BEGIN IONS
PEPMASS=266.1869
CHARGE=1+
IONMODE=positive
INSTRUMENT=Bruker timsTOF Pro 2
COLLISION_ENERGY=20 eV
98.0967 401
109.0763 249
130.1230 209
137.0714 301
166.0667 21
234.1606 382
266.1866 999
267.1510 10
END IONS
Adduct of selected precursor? [M+H]+. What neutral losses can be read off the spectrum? CH4O (methanol) to 234.1606. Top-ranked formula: C14H23N3O2. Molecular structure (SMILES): COC1CCCN(C(=O)Cc2c(C)n[nH]c2C)CC1.
